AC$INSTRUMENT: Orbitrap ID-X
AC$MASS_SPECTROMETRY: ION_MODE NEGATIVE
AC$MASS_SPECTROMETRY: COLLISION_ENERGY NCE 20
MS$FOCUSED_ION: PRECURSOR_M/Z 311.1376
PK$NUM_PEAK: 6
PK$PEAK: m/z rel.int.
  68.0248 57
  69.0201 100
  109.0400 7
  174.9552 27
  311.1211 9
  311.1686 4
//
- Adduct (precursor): [M-H]-
- Molecular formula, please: C14H16N8O
- Write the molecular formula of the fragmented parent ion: C14H15N8O-
- Which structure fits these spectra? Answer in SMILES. O=C(CCCn1cnnn1)Nc1ccc(Cn2cncn2)cc1
